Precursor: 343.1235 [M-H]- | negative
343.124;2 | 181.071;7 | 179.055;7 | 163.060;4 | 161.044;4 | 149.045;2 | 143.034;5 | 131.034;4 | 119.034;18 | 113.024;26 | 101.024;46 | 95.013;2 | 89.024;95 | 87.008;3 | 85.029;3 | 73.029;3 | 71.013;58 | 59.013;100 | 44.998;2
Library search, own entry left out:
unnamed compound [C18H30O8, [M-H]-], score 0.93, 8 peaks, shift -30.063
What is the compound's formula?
C12H24O11
Precursor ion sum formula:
C12H23O11-
Fragment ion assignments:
181.071 C6H13O6-; 179.055 C6H11O6-; 119.034 C4H7O4-; 113.024 C5H5O3-; 101.024 C4H5O3-; 89.024 C3H5O3-; 71.013 C3H3O2-; 59.013 C2H3O2-
In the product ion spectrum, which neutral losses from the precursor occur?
C6H10O5 (an anhydrohexose) to 181.071
Equivalents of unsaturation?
1
State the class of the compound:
Lipids and lipid-like molecules > Fatty Acyls > Fatty acyl glycosides
Substructures:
alcohol; glycoside
Annotated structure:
C(O)(C(O)CO)C(OC1OC(CO)C(O)C(O)C1O)C(O)CO
Known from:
Helianthus annuus
Instrument:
Orbitrap ID-X
Collision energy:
NCE 30
